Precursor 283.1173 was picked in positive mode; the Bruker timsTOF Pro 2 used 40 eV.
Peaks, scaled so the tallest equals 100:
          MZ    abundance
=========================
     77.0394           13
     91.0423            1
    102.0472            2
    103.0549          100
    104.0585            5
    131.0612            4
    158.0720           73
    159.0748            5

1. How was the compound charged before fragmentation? [M+H]+
2. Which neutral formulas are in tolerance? C8H19FN6S2 (+1.3 ppm), C13H13F3N4 (+2.8 ppm), C15H14N4O2 (-5.9 ppm), C12H23FO2S2 (-8.2 ppm); 27 CHNOPSFCl formulas within 10 ppm
3. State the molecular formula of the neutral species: C13H13F3N4
4. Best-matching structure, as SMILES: FC(F)(F)C1CN(Cc2cnn(-c3ccccc3)n2)C1
5. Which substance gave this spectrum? 2-phenyl-4-{[3-(trifluoromethyl)azetidin-1-yl]methyl}-2H-1,2,3-triazole
